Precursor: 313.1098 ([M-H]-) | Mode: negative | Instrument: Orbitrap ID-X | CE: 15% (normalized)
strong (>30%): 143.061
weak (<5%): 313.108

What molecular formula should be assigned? C19H14N4O
Assigned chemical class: Quinolines and derivatives
Chemical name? 1,3-Di-6-quinolylurea
Inferred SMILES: O=C(Nc1ccc2ncccc2c1)Nc1ccc2ncccc2c1
